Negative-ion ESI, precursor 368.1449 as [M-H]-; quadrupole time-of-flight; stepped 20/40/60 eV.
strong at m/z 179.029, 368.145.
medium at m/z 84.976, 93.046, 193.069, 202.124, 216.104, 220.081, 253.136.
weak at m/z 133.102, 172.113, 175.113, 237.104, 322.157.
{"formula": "C20H23N3O2S", "smiles": "c1(C(C)(C)C)ccc(C(=O)N2CSCC2C(=O)Nc2ccncc2)cc1", "name": "3-(4-tert-butylbenzoyl)-N-(pyridin-4-yl)-1,3-thiazolidine-4-carboxamide"}
